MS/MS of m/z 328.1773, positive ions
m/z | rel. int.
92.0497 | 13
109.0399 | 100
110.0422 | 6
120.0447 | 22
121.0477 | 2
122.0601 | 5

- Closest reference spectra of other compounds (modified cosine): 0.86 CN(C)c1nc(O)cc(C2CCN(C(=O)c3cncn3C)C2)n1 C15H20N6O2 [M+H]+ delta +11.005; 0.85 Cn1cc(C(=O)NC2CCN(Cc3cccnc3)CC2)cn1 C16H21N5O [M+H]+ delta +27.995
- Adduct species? [M+H]+
- Which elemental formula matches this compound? C17H21N5O2
- Structure, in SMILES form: Cc1ccc(C(=O)N2CCC(NC(=O)c3cnn(C)c3)CC2)cn1
- What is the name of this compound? 1-methyl-N-[1-(6-methylpyridine-3-carbonyl)piperidin-4-yl]-1H-pyrazole-4-carboxamide
- Which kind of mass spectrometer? Bruker timsTOF Pro 2
- Energy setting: 40 eV
- CCS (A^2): 185.9
